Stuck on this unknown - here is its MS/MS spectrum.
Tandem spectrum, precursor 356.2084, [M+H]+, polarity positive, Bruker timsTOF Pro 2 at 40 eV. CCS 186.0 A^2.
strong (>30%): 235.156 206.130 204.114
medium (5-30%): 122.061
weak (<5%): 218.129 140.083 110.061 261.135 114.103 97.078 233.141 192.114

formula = C19H25N5O2
smiles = Cc1cc(C)c(C(=O)N2CCC(c3cc(O)nc(N4CCCC4)n3)C2)[nH]1
